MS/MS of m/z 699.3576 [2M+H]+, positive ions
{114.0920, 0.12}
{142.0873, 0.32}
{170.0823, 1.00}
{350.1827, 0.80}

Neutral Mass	349.1750
Formula	C16H23N5O4
Groups	amide, lactam, alcohol, piperazine, pyrazole
Smiles	Cn1cc(N2CCN(C(=O)CN3CCCCC(O)C3=O)CC2=O)cn1
Instrument	Bruker timsTOF Pro 2
Collision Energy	stepped 20/40/60 eV
Ccs	244.5
